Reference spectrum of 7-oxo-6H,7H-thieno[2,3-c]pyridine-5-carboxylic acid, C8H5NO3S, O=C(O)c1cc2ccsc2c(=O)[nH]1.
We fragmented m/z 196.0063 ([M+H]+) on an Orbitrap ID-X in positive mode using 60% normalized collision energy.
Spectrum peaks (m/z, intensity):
'44.9793': 2
'86.0032': 17
'94.9947': 100
'122.0056': 18
'122.9895': 54
'150.0005': 47
'168.0111': 17
